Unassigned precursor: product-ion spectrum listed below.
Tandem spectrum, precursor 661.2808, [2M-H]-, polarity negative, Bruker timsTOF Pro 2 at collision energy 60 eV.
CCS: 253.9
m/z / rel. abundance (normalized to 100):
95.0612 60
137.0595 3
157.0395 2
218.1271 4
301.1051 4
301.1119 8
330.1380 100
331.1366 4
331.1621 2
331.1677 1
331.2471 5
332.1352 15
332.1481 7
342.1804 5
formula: C18H22ClN3O
smiles: Cc1cc(CC(=O)NC2(c3ccc(Cl)cc3)CCCCC2)n[nH]1
name: N-[1-(4-chlorophenyl)cyclohexyl]-2-(5-methyl-1H-pyrazol-3-yl)acetamide
